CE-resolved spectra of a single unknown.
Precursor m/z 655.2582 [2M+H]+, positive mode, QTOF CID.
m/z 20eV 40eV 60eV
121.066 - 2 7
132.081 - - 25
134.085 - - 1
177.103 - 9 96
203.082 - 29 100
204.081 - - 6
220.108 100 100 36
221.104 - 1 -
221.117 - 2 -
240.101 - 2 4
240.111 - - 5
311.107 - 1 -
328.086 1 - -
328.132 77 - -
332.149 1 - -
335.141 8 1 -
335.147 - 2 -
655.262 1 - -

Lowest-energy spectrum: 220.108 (C11H14N3O2+) on top. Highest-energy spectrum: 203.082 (C11H11N2O2+) on top.
{"fragments": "328.132 C14H22N3O4S+, 220.108 C11H14N3O2+, 203.082 C11H11N2O2+, 177.103 C10H13N2O+, 132.081 C9H10N+", "formula": "C14H21N3O4S", "smiles": "CC(Nc1ccc(CS(=O)(=O)C(C)C)cc1)C(=O)NC(N)=O"}
